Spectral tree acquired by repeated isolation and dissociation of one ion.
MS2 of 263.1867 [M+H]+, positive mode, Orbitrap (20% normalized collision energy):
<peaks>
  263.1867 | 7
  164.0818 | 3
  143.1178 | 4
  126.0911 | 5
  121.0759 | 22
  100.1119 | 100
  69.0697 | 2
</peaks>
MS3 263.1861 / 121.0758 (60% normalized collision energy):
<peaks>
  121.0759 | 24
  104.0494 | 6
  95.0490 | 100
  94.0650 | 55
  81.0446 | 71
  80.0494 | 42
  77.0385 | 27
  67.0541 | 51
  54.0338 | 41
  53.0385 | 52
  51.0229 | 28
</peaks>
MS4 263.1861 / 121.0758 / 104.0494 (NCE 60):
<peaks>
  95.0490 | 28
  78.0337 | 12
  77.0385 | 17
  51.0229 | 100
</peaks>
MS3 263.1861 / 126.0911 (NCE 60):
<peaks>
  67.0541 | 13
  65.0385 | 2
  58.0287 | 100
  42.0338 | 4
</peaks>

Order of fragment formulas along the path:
C14H23N4O+, minus C7H14N2O gives C7H9N2+, minus H3N gives C7H6N+
C14H23N4O+, minus C7H11N3 gives C7H12NO+
Formula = C14H22N4O
Smiles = CN(C(=O)NC1CCc2cn[nH]c2C1)C1CCCC1
